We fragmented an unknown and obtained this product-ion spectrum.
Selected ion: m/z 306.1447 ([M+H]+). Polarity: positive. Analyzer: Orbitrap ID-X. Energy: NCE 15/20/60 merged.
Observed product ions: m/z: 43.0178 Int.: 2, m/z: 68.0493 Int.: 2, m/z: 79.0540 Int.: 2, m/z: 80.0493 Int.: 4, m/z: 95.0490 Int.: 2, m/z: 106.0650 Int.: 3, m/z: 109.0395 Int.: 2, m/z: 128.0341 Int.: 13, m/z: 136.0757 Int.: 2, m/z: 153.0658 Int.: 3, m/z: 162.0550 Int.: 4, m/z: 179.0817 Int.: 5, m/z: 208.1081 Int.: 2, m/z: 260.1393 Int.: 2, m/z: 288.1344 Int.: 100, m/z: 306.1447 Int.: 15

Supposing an [M+H]+ ion, M works out to 306.1447 - 1.0073 = 305.1374 Da.
Of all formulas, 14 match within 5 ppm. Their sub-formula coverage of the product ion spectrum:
C13H21F2N3OS +0.3 ppm, 89%
C15H19N3O4 -0.4 ppm, 100%
C7H21ClFN7O3 -1.4 ppm, 73%
C9H20N7O3P +2.9 ppm, 30%
m/z 179.0817 fits C9H11N2O2+ from C15H19N3O4 but has no sub-formula in C13H21F2N3OS.
Given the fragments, C15H19N3O4 is the most plausible formula (-0.4 ppm; RDBE 8).
How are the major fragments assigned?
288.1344 C15H18N3O3+, loss of water (H2O)
179.0817 C9H11N2O2+, loss of C6H9NO2
162.0550 C9H8NO2+, loss of C6H12N2O2
80.0493 C5H6N+, loss of C10H14N2O4
Substructures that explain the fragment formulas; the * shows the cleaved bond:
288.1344 *C(CN1CCN(C(=O)c2cc(C)on2)CC1)c1ccco1
179.0817 *CCN(CC*)C(=O)c1cc(C)on1
Taken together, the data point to Cc1cc(C(=O)N2CCN(CC(O)c3ccco3)CC2)no1 (C15H19N3O4).
